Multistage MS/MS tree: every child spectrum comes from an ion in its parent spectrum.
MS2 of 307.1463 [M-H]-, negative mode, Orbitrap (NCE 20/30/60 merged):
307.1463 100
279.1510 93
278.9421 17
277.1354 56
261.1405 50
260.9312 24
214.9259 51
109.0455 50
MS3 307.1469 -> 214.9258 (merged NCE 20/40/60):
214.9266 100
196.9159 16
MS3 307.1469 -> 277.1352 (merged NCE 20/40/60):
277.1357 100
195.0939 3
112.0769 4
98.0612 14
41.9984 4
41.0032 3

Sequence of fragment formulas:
C16H20FN2O3- -(CH2O)-> C15H18FN2O2-
Assigned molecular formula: C16H21FN2O3. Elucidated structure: Cc1ccc(CNC(=O)CN2CCCCC(O)C2=O)cc1F. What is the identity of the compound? N-[(3-fluoro-4-methylphenyl)methyl]-2-(3-hydroxy-2-oxoazepan-1-yl)acetamide.
